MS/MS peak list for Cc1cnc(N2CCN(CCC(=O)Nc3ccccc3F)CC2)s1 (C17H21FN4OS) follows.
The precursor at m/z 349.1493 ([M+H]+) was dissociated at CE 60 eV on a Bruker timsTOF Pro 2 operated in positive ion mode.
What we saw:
73.011 11
80.050 15
82.066 18
114.038 15
115.033 29
127.033 11
141.049 100
167.064 24
Ion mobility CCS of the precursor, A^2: 187.3
